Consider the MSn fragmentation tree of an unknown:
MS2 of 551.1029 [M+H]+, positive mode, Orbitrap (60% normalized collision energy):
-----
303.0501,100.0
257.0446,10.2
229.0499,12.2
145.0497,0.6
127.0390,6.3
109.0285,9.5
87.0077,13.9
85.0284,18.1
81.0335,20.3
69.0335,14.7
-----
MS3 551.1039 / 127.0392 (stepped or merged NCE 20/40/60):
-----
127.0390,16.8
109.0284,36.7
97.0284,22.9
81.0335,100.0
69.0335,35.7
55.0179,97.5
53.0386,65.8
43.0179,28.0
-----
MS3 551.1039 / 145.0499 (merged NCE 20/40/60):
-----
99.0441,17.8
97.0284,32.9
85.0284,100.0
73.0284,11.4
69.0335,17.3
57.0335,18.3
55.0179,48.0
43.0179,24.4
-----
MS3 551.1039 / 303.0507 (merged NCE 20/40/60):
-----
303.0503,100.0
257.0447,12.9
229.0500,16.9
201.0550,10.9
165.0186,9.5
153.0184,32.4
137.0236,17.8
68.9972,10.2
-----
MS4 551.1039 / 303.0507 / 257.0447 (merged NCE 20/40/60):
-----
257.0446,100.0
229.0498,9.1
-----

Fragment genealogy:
C24H23O15+, minus C18H16O12 gives C6H7O3+
C24H23O15+, minus C18H14O11 gives C6H9O4+
C24H23O15+, minus C9H12O8 gives C15H11O7+, minus CH2O2 gives C14H9O5+
Composition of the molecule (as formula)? C24H22O15. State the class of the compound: Phenylpropanoids and polyketides > Flavonoids > Flavonoid glycosides. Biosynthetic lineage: Shikimates and Phenylpropanoids > Flavonoids. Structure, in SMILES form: O=C(O)CC(=O)OCC1OC(Oc2c(-c3ccc(O)c(O)c3)oc3cc(O)cc(O)c3c2=O)C(O)C(O)C1O. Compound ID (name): Quercetin 3-O-malonylglucoside.
